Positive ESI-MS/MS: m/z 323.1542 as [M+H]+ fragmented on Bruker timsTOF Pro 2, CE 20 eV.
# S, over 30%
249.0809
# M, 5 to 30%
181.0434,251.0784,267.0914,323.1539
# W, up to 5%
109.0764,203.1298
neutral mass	322.1463
formula	C15H22N4O2S
smiles	CC(C)(C)S(=O)(=O)c1ccc(NCCCn2cccn2)cn1
name	6-(2-methylpropane-2-sulfonyl)-N-[3-(1H-pyrazol-1-yl)propyl]pyridin-3-amine
